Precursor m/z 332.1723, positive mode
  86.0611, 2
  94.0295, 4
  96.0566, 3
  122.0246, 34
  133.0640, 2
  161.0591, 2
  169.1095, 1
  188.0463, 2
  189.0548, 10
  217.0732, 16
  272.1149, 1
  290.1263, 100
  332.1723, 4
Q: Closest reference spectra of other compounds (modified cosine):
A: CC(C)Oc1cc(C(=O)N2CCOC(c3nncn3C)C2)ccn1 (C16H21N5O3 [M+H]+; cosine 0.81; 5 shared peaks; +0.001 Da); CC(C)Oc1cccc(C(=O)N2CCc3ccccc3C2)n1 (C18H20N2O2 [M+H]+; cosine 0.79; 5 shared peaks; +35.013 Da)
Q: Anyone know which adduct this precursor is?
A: [M+H]+
Q: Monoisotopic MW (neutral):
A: 331.1644
Q: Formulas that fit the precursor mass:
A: C8H23ClFN9O2 (+0.9 ppm), C16H21N5O3 (+1.8 ppm), C16H24ClF2N3 (+7.1 ppm), C16H26FNO3S (+9.9 ppm); 36 CHNOPSFCl formulas within 10 ppm
Q: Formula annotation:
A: C16H21N5O3
Q: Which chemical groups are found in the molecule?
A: amide; pyridine; pyrazole
Q: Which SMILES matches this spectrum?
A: CC(C)Oc1ccc(C(=O)Nc2cnn(CC(=O)N(C)C)c2)cn1
Q: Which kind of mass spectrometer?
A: Bruker timsTOF Pro 2
Q: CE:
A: 20/40/60 eV combined
Q: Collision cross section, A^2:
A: 192.4
